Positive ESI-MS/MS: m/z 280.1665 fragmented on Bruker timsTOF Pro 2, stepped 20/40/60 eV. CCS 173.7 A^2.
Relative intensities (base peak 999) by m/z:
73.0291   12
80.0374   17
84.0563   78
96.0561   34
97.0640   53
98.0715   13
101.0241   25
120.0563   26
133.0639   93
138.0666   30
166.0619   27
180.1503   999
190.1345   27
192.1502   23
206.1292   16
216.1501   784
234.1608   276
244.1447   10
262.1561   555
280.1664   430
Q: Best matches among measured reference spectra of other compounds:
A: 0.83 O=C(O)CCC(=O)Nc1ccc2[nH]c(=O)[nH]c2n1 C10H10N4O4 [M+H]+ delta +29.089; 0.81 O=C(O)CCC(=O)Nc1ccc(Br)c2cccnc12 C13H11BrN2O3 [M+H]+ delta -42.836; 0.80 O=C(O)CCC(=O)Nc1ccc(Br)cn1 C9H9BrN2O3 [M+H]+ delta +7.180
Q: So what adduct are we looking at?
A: [M+H]+
Q: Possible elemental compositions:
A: C14H21N3O3 (+3.3 ppm), C14H24ClF2N (+9.6 ppm), C9H19F2N7O (-9.6 ppm); 12 CHNOPSFCl formulas within 10 ppm
Q: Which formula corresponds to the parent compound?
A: C14H21N3O3
Q: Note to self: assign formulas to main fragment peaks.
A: 262.1561 C14H20N3O2+, 234.1608 C13H20N3O+, 216.1501 C13H18N3+, 180.1503 C10H18N3+, 138.0666 C6H8N3O+, 96.0561 C4H6N3+, 84.0563 C3H6N3+
Q: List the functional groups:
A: carboxylic acid, amide, pyrazole
Q: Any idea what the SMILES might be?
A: O=C(O)CCC(=O)Nc1cc(CC2CCCCC2)n[nH]1
